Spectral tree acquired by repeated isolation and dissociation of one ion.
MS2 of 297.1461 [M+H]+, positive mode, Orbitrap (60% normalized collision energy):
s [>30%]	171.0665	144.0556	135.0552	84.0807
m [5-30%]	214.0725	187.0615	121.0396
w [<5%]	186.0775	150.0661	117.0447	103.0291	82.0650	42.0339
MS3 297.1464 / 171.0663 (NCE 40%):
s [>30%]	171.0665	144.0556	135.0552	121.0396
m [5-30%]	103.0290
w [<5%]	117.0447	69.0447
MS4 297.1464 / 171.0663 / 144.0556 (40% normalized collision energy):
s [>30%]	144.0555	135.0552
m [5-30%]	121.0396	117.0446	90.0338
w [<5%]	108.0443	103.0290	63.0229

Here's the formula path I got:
C15H17N6O+, minus C6H10N2O gives C9H7N4+, minus CHN gives C8H6N3+
{"formula": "C15H16N6O", "smiles": "CN1CCCC1c1nc(-c2ccnc(-n3ccnc3)c2)no1"}
